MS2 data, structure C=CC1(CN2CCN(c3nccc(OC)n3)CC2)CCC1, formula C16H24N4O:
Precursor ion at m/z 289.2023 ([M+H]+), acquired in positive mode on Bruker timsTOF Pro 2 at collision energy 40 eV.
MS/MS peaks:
ms2 <- data.frame(x = c(77.039, 82.066, 83.061, 91.055, 93.071, 95.061, 95.086, 96.045, 109.040, 111.056, 124.088, 126.067, 137.059, 138.067, 150.068, 152.083, 178.099, 180.114, 195.125, 207.125),
  RelativeIntensity = c(3, 2, 4, 2, 5, 7, 11, 3, 7, 2, 5, 7, 3, 3, 3, 100, 48, 3, 2, 3),
  ann = c("C6H5+", "C5H8N+", "C4H7N2+", "C7H7+", "C7H9+", "C5H7N2+", "C7H11+", NA, "C5H5N2O+", "C5H7N2O+", "C6H10N3+", "C5H8N3O+", "C6H7N3O+", "C6H8N3O+", "C7H8N3O+", "C7H10N3O+", "C9H12N3O+", "C9H14N3O+", "C9H15N4O+", "C10H15N4O+"))
CCS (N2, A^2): 172.2
